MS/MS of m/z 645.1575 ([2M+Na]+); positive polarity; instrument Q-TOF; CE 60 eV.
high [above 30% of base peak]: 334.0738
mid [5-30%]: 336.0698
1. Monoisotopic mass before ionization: 311.0837
2. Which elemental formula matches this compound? C14H15ClFN3O2
